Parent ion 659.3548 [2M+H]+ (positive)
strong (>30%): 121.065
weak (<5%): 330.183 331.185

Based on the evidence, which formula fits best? C18H23N3O3. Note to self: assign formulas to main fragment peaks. 121.065 C8H9O+. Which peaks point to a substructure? 121.065 = methoxybenzyl. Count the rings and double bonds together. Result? 9. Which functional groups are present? amide, methoxy, benzene ring, piperidine, pyrazole. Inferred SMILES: COc1ccc(COCC(=O)N2CCCC(c3ccn[nH]3)C2)cc1. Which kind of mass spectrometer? Bruker timsTOF Pro 2. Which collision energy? 40 eV. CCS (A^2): 245.3.
